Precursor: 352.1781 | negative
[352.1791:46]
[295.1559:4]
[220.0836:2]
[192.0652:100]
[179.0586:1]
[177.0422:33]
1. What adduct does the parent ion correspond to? [M-H]-
2. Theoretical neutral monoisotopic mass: 353.1852
3. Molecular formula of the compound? C19H23N5O2
4. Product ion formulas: 192.0652 C8H8N4O2-; 177.0422 C7H5N4O2-
5. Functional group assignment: tertiary amine, benzene ring, imidazole, pyrimidine
6. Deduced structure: Cn1c(=O)c2nc(CN3CCCc4ccccc4CC3)[nH]c2n(C)c1=O
7. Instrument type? Bruker timsTOF Pro 2
8. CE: 40 eV
9. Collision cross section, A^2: 190.4
